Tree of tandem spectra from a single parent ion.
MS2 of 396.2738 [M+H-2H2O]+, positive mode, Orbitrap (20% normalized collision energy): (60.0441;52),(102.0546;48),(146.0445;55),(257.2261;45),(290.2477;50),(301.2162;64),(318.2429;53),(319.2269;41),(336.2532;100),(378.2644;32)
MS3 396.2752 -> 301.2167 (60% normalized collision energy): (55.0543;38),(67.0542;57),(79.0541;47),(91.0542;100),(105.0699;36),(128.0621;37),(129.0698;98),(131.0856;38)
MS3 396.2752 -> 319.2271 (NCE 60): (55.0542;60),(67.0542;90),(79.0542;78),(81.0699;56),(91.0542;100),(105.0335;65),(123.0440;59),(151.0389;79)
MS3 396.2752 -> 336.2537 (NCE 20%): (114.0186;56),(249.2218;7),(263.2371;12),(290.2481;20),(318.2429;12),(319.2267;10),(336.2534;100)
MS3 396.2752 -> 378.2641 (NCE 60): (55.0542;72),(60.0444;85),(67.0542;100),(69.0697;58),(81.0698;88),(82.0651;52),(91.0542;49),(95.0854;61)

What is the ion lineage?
C22H38NO5+ -(C2H9NO3)-> C20H29O2+
C22H38NO5+ -(C2H7NO2)-> C20H31O3+
C22H38NO5+ -(C2H4O2)-> C20H34NO3+
C22H38NO5+ -(H2O)-> C22H36NO4+
formula: C22H41NO7
smiles: CCCCCCC(O)CCCCCCC=CC(O)C(OC(C)=O)C(O)C(N)C(=O)O
name: Fumifungin
